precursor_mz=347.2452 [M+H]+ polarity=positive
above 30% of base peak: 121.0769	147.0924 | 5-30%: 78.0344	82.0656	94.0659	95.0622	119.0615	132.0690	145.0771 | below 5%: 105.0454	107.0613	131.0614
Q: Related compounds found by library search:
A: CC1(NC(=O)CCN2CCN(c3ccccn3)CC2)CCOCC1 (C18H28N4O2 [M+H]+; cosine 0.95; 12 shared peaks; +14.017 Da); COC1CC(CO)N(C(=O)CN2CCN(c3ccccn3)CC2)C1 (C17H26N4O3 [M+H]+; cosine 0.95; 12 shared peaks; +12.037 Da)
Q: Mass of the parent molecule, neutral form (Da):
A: 346.2369
Q: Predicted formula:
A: C19H30N4O2
Q: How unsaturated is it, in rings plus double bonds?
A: 7
Q: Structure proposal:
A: C1CC(COCC)CCN1C(=O)CN1CCN(c2ccccn2)CC1
Q: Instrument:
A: Bruker timsTOF Pro 2
Q: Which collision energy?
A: 60 eV
Q: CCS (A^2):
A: 194.5
